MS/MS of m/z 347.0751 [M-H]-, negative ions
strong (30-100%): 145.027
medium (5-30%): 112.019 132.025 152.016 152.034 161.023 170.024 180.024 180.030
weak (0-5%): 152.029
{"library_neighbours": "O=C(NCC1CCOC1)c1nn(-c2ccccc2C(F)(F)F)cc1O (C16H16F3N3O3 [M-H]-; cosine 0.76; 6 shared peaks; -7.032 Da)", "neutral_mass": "348.0834", "candidate_formulas": "C19H18F2S2 (+1.7 ppm), C16H11F3N4O2 (-3.0 ppm), C11H14F6N4S (-5.6 ppm), C17H16O8 (-6.2 ppm); 115 CHNOPSFCl formulas within 10 ppm", "formula": "C16H11F3N4O2", "precursor_ion": "C16H10F3N4O2-", "fragments": "145.027 C7H4F3-; 112.019 C8H2N-", "smiles": "O=C(NCc1nc(-c2ccccn2)no1)c1cccc(C(F)(F)F)c1", "instrument": "Bruker timsTOF Pro 2", "collision_energy": "60 eV", "ccs": "183.2"}
